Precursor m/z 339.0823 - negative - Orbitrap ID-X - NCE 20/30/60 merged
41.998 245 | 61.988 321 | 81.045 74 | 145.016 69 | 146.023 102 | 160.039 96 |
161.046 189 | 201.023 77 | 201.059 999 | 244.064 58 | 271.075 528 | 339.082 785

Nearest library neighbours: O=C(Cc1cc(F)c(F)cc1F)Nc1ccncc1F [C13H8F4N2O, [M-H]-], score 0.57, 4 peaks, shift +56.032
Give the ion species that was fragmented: [M-H]-
Monoisotopic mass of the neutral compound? 340.0902
Formulas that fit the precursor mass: C15H15ClF2N4O (-2.0 ppm), C13H19F2O6P (+2.5 ppm), C9H18FN6O3PS (+3.8 ppm); 51 CHNOPSFCl formulas within 5 ppm
Formula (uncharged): C15H15ClF2N4O
Note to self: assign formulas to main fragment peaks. 271.075 C14H12ClN4-; 161.046 C7H5N4O-; 160.039 C7H4N4O-; 146.023 C6H2N4O-; 81.045 C4H5N2-; 41.998 CNO-
Report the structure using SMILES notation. Cn1ncc(NC(=O)N2CC(c3ccc(Cl)cc3)C2)c1C(F)F
